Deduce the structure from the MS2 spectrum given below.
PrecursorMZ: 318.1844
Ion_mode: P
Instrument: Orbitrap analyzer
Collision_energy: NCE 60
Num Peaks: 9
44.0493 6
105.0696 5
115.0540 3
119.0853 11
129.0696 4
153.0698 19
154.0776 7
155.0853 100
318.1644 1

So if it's [M+H]+, the molecule itself is 318.1844 - 1.0073 = 317.1771 Da.
Candidates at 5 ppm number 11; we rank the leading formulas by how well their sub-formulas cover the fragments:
C15H20FN7 +2.2 ppm, 100%
C22H23NO -2.7 ppm, 100%
C9H22F3N7O2 -5.0 ppm, 71%
C12H21F2N7O -1.4 ppm, 19%
Both C22H23NO and C15H20FN7 annotate the same product ions, yet the formula is C22H23NO (-2.7 ppm, RDBE 12).
How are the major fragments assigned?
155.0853 C12H11+, loss of C10H13NO
154.0776 C12H10+, loss of C10H14NO
153.0698 C12H9+, loss of C10H15NO
129.0696 C10H9+, loss of C12H15NO
119.0853 C9H11+, loss of C13H13NO
105.0696 C8H9+, loss of C14H15NO
44.0493 C2H6N+, loss of C20H18O
The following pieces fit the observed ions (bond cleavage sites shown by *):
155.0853 *C(C)c1cccc2ccccc12
154.0776 *C(C)c1cccc2ccccc12
153.0698 *C(C)c1cccc2ccccc12
129.0696 *c1cccc2ccccc12
This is (R)-N-(1-(naphthalen-1-yl)ethyl)-3-(m-tolyl)propanamide (C22H23NO): N(C(=O)CCc1cccc(C)c1)C(C)c1cccc2ccccc12
